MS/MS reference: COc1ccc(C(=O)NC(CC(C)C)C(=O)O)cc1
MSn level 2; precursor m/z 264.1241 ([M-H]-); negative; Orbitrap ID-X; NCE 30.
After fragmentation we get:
82.0654 0.14 C5H8N-
93.0337 0.09 C6H5O-
148.0392 0.11 C8H6NO2-
150.0547 0.04 C8H8NO2-
162.0547 0.26 C9H8NO2-
205.1091 0.06 C12H15NO2-
220.1325 1.00 C13H18NO2-
264.1220 0.22 C14H18NO4-
